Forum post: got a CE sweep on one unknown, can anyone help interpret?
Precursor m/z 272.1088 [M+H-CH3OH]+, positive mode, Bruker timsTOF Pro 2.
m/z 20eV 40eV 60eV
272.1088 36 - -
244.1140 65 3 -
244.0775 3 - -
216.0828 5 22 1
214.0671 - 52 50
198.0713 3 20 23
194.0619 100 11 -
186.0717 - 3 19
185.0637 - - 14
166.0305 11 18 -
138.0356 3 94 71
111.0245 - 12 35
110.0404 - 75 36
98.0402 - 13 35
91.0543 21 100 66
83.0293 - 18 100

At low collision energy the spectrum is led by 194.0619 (C10H9FNO2+); at high energy, 83.0293 (C5H4F+) takes over.
Anyone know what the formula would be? C17H18FNO3
Structure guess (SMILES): CCOc1ccc(F)cc1NC(=O)C(OC)c1ccccc1
Compound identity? N-(2-ethoxy-5-fluorophenyl)-2-methoxy-2-phenylacetamide
